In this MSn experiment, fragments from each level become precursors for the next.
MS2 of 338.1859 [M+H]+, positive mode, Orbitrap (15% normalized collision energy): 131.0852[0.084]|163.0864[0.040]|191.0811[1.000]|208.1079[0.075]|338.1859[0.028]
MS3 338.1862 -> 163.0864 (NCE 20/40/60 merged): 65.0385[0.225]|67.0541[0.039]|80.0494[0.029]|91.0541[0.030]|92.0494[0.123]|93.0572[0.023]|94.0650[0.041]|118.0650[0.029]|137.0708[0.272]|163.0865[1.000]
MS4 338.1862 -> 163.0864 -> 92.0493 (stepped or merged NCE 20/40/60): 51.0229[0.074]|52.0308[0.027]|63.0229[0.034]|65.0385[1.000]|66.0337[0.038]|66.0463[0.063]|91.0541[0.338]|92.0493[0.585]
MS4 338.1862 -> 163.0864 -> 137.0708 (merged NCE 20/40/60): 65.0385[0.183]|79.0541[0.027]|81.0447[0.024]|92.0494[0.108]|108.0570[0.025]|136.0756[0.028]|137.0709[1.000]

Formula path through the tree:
C20H24N3O2+ -(C11H13NO)-> C9H11N2O+ -(C3H5NO)-> C6H6N+
C20H24N3O2+ -(C11H13NO)-> C9H11N2O+ -(C2H2)-> C7H9N2O+
Q: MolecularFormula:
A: C20H23N3O2
Q: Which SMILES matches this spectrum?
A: CC(C(=O)NC1CCCc2ccccc21)n1nc2c(cc1=O)CCC2
